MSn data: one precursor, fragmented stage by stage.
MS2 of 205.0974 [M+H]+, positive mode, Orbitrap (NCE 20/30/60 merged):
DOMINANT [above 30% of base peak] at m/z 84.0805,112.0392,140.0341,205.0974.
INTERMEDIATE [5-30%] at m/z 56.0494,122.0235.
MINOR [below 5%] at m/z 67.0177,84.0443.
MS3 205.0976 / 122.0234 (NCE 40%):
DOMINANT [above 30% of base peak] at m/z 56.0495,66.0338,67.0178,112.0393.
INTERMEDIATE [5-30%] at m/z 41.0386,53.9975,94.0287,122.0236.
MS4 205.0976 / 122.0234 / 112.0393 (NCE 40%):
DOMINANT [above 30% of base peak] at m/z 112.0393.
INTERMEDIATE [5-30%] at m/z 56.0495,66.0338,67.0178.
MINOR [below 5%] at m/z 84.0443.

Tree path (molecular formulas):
C11H13N2O2+, minus C5H9N gives C6H4NO2+
- Molecular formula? C11H12N2O2
- Please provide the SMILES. O=C1c2cccnc2OCC2CCCN12
